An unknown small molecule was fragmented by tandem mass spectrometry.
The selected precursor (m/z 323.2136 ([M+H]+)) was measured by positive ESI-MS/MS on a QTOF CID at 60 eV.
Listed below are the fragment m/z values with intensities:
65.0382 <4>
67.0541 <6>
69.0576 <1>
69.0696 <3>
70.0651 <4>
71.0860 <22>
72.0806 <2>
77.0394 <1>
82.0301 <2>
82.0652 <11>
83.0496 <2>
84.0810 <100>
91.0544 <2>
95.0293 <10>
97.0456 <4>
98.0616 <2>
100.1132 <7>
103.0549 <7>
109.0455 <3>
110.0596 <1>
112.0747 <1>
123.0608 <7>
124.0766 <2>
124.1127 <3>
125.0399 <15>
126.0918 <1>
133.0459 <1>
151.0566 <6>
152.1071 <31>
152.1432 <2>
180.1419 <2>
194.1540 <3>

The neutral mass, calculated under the [M+H]+ assumption, is 323.2136 - 1.0073 = 322.2063 Da.
Q: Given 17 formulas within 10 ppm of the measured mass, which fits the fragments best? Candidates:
C11H27FN8S -0.1 ppm, 80%
C18H27FN2O2 +2.1 ppm, 94%
C18H30N2OS -4.8 ppm, 88%
C21H26N2O +5.6 ppm, 90%
C11H24F2N8O +6.9 ppm, 80%
Anyone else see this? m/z 95.0293 fits C6H4F+ from C18H27FN2O2 but nothing from C21H26N2O.
Taking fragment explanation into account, C18H27FN2O2 ranks highest (+2.1 ppm; RDBE 6).
Diagnostic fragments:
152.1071 C9H14NO+, loss of C9H14FNO
151.0566 C9H8FO+, loss of C9H20N2O
125.0399 C7H6FO+, loss of C11H22N2O
123.0608 C8H8F+, loss of C10H20N2O2
100.1132 C6H14N+, loss of C12H14FNO2
95.0293 C6H4F+, loss of C12H24N2O2
84.0810 C5H10N+, loss of C13H18FNO2; tetrahydropyridinium (piperidine type)
82.0652 C5H8N+, loss of C13H20FNO2
71.0860 C5H11+, loss of C13H17FN2O2
Final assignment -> 2-(aminomethyl)-2-ethyl-1-[4-(4-fluorophenoxy)piperidin-1-yl]butan-1-one, C18H27FN2O2, CCC(CC)(CN)C(=O)N1CCC(Oc2ccc(F)cc2)CC1
